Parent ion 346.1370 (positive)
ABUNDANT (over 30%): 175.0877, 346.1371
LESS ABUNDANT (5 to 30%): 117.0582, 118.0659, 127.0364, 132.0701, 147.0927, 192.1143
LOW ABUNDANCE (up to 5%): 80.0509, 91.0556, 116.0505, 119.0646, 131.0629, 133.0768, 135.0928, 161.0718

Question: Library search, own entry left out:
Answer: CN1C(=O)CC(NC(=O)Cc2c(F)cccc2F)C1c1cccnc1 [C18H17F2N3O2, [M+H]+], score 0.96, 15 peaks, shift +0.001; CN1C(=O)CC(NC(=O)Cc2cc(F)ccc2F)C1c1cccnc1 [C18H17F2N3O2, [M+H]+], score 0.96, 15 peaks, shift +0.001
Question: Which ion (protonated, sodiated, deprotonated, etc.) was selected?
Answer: [M+H]+
Question: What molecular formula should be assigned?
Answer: C18H17F2N3O2
Question: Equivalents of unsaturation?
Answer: 11
Question: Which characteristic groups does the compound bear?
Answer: amide; lactam; benzene ring; pyridine; aryl fluoride
Question: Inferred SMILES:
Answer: CN1C(=O)CC(NC(=O)Cc2ccc(F)cc2F)C1c1cccnc1
Question: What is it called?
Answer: 2-(2,4-difluorophenyl)-N-[(2S,3R)-1-methyl-5-oxo-2-(pyridin-3-yl)pyrrolidin-3-yl]acetamide
Question: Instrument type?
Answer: Bruker timsTOF Pro 2
Question: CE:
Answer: 20/40/60 eV combined
Question: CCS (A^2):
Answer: 184.1
